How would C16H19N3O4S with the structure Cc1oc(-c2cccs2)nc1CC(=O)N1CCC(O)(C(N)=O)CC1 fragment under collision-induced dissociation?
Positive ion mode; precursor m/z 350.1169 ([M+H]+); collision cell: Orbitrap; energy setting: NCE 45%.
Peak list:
intense | 98.060 [C5H8NO+], 100.075 [C5H10NO+], 178.032 [C9H8NOS+], 206.027 [C10H8NO2S+]
moderate | 110.006, 110.060 [C6H8NO+], 110.990, 145.097 [C6H13N2O2+]
